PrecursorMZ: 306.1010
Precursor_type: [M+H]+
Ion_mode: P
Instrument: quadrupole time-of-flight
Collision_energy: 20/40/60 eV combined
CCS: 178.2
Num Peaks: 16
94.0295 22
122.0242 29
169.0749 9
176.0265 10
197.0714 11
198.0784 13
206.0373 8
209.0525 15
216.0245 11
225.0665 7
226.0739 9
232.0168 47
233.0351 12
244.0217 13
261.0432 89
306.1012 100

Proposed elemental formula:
C15H16ClN3O2
Which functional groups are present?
amide; tertiary amine; benzene ring; pyridine; aryl chloride
Connectivity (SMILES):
c1c(NC(=O)c2cc[nH]c(=O)c2)ccc(Cl)c1CN(C)C
